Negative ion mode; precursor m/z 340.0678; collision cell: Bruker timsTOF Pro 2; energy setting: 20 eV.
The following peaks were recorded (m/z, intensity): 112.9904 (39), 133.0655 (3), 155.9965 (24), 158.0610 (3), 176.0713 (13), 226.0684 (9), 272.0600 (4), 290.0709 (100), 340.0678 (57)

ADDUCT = [M-H]-
FORMULA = C15H14ClF2N3O2
SMILES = CCC(NC(=O)c1ncncc1Cl)c1ccccc1OC(F)F
